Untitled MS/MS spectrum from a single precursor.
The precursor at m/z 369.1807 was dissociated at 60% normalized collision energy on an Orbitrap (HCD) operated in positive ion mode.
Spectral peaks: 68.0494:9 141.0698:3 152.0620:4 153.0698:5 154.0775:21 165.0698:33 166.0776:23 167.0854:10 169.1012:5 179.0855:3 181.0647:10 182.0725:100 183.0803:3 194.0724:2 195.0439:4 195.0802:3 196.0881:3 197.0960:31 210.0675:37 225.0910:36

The [M+H]+ assignment implies a neutral mass of 369.1807 - 1.0073 = 368.1734 Da.
The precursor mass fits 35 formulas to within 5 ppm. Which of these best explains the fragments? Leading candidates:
C21H24N2O4 -0.5 ppm, 100%
C15H25N6O3P +2.3 ppm, 73%
C14H24N8O2S -2.4 ppm, 73%
C14H21FN8O3 +3.7 ppm, 84%
Record: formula C21H24N2O4; mass accuracy -0.5 ppm; RDBE 11; chosen by fragment support.
How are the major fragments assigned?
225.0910 C15H13O2+, loss of C6H12N2O2
210.0675 C14H10O2+, loss of C7H15N2O2
197.0960 C14H13O+, loss of C7H12N2O3
182.0725 C13H10O+, loss of C8H15N2O3
166.0776 C13H10+, loss of C8H15N2O4
165.0698 C13H9+, loss of C8H16N2O4
154.0775 C12H10+, loss of C9H15N2O4
Parts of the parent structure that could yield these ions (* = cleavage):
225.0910 *C(=O)c1cc(OC)ccc1-c1ccccc1C
197.0960 *c1cc(OC)ccc1-c1ccccc1C
166.0776 *c1ccc(-c2ccccc2C)c(*)c1
165.0698 *c1ccc(-c2ccccc2C)c(*)c1
Output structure COc1ccc(-c2ccccc2C)c(C(=O)N2CC(O)C(CC(N)=O)C2)c1, formula C21H24N2O4.
